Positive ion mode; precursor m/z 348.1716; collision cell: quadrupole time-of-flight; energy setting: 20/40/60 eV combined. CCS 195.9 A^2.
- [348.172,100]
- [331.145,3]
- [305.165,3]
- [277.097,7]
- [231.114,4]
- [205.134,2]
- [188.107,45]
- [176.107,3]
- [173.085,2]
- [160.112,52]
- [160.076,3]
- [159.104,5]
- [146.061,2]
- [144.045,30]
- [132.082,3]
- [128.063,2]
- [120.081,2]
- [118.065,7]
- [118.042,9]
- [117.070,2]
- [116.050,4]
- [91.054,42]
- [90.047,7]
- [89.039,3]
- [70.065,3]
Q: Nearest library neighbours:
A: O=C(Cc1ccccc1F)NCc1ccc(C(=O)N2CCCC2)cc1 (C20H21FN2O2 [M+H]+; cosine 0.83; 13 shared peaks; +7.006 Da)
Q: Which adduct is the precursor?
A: [M+H]+
Q: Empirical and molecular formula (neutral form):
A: C21H21N3O2
Q: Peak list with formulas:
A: 188.107 C12H14NO+; 160.112 C11H14N+; 91.054 C7H7+
Q: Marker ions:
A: 91.054 = benzyl/tropylium; 70.065 = pyrrolinium (proline/pyrrolidine immonium)
Q: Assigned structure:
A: O=C(NCc1ccc(C(=O)N2CCCC2)cc1)c1c[nH]c2ccccc12
